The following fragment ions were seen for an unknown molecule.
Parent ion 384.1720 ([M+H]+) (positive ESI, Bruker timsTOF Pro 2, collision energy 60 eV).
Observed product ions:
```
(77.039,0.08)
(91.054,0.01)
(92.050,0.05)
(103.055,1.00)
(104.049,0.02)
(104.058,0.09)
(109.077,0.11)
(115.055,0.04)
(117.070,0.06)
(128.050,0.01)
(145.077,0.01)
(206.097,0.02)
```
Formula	C24H21N3O2
Smiles	Cc1ccnc(NC(=O)CCc2nc(-c3ccccc3)c(-c3ccccc3)o2)c1
